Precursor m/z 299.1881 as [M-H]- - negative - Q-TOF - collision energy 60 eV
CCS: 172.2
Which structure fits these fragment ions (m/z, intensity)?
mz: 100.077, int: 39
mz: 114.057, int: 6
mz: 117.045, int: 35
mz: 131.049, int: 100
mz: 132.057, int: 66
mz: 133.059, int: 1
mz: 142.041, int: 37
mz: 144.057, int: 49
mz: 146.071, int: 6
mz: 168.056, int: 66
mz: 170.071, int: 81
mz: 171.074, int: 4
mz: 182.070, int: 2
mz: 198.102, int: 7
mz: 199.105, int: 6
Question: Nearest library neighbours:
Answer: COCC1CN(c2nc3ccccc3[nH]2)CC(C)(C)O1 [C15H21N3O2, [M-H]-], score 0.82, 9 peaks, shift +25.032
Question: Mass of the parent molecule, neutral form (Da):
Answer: 300.1950
Question: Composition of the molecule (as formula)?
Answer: C17H24N4O
Question: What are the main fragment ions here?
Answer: 170.071 C10H8N3-; 168.056 C10H6N3-; 132.057 C7H6N3-
Question: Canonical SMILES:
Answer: C1CCC(NC(=O)C(C)(C)C)CN1c1nc2ccccc2[nH]1
